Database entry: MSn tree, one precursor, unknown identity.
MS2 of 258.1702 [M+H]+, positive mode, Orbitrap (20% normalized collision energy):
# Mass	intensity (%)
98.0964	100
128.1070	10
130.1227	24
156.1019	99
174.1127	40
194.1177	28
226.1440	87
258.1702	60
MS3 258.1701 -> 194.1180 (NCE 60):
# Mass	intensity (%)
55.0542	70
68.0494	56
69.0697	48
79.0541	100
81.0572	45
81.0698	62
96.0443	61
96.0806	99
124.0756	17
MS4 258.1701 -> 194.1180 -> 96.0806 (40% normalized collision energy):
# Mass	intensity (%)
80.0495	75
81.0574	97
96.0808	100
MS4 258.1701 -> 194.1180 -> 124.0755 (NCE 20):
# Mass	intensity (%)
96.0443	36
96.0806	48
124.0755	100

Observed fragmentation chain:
C13H24NO4+ -(C2H8O2)-> C11H16NO2+ -(C5H6O2)-> C6H10N+
C13H24NO4+ -(C2H8O2)-> C11H16NO2+ -(C4H6O)-> C7H10NO+
Suggest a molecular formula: C13H23NO4. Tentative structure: CCC(C(=O)OC)C(=O)N1CCC(C)C(OC)C1.
